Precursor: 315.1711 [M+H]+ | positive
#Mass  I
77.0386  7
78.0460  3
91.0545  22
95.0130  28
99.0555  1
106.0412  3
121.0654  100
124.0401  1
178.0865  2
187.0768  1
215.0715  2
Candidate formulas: C12H28Cl2N4O (-0.6 ppm), C18H22N2O3 (+2.5 ppm), C12H23N6O2P (+5.8 ppm), C15H26N2O3S (-8.2 ppm); 35 CHNOPSFCl formulas within 10 ppm. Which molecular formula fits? C18H22N2O3. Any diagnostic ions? 91.0545 = benzyl/tropylium; 77.0386 = phenyl. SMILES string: COc1cccc(CNC2CCN(C(=O)c3ccoc3)CC2)c1. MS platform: Bruker timsTOF Pro 2. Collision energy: 40 eV. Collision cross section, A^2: 175.4.
